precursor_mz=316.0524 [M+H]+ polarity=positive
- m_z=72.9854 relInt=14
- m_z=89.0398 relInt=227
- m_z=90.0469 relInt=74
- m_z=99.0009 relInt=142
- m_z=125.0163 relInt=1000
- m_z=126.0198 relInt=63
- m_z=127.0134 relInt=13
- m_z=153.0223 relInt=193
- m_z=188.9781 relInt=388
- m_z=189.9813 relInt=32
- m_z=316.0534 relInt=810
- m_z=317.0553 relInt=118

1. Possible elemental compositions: C12H14ClN3O3S (+2.2 ppm), C12H14ClF4NS (-6.5 ppm), C9H9F4N3O5 (-8.6 ppm); 68 CHNOPSFCl formulas within 10 ppm
2. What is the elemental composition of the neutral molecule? C12H14ClN3O3S
3. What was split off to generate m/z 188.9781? C5H9N3O
4. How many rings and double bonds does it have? 7
5. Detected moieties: sulfonamide; benzene ring; aryl chloride
6. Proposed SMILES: Cc1ccc(Cl)c(S(=O)(=O)Nc2nnc(C(C)C)o2)c1
7. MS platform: Bruker timsTOF Pro 2
8. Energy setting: 20/40/60 eV combined
9. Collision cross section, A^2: 167.7
